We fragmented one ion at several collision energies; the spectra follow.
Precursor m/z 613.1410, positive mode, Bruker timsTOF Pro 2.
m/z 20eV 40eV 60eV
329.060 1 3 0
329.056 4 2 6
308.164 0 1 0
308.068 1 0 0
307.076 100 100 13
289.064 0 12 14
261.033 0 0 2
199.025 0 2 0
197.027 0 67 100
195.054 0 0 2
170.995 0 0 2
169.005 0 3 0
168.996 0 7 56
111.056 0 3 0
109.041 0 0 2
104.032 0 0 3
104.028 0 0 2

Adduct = [2M+H]+
Formula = C14H14N2O4S
Smiles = c1(O)ccncc1NC(=O)c1ccccc1S(=O)(=O)CC
